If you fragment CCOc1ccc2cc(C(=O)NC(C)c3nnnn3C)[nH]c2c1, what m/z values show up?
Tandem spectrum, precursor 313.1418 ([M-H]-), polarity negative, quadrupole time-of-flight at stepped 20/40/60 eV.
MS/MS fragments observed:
strong (>30%): 131.0380 200.0589 284.1030 313.1424
medium (5-30%): 226.0620 229.0991 241.0859 270.1253
